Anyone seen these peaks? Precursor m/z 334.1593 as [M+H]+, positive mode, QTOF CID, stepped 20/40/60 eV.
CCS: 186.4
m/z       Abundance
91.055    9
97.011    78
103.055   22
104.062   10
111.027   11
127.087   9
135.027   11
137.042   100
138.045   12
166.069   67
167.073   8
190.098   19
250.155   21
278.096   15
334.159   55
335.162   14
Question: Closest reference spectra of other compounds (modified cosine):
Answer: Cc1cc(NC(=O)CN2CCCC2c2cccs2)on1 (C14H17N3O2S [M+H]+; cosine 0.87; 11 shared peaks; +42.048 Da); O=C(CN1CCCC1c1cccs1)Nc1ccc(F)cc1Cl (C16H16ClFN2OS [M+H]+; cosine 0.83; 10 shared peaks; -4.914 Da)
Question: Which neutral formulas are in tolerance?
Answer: C12H26F2NO5P (+1.1 ppm), C9H25ClFN7OS (+1.9 ppm), C17H23N3O2S (+2.8 ppm), C12H21F2N7S (-8.1 ppm), C10H24FN3O8 (-8.2 ppm); 47 CHNOPSFCl formulas within 10 ppm
Question: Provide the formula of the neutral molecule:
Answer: C17H23N3O2S
Question: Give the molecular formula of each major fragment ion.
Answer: 166.069 C9H12NS+, 137.042 C8H9S+, 97.011 C5H5S+
Question: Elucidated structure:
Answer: CC(C)(C)c1cc(NC(=O)CN2CCCC2c2cccs2)on1
